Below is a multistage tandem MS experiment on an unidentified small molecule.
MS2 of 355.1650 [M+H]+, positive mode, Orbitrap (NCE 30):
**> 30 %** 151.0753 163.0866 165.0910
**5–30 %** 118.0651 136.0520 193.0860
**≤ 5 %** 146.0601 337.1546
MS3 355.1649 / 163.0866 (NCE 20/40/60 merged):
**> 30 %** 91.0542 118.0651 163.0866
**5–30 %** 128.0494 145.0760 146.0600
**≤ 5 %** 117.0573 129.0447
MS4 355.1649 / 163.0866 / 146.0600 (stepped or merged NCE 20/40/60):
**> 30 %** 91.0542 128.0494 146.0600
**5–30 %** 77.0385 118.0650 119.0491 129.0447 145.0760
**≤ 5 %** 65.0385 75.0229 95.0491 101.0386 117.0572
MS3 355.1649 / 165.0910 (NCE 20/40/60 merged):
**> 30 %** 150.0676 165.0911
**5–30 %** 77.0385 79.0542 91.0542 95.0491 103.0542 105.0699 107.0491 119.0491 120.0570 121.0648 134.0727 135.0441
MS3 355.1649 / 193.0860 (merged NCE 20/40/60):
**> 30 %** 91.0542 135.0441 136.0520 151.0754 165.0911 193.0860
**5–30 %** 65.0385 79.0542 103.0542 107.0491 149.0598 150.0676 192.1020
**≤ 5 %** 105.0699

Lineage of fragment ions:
C20H23N2O4+, minus C11H12O3 gives C9H11N2O+, minus H3N gives C9H8NO+
C20H23N2O4+, minus C10H10N2O2 gives C10H13O2+
C20H23N2O4+, minus C9H10N2O gives C11H13O3+
Formula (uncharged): C20H22N2O4
Annotation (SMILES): COc1cccc(CCC(=O)NC2Cc3ccccc3NC2=O)c1OC
